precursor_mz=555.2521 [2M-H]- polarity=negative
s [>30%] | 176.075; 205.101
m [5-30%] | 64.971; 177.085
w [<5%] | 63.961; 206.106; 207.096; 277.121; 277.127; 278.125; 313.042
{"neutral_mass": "278.1300", "formula": "C11H22N2O4S", "smiles": "CCC1CCN(S(=O)(=O)N(C)C(C)C(=O)O)CC1", "instrument": "Bruker timsTOF Pro 2", "collision_energy": "60 eV", "ccs": "223.3"}
